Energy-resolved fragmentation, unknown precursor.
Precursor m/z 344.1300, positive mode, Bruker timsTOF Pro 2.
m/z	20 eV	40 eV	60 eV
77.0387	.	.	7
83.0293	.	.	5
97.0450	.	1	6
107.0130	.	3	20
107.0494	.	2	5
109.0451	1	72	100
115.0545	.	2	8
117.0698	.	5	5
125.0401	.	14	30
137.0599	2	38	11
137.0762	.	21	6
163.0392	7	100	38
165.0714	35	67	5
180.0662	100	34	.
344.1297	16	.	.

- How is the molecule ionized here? [M+H]+
- Which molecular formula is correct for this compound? C19H18FNO4
- Report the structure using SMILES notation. O=C(NC1CCCOc2ccc(F)cc21)c1cccc2c1OCCO2
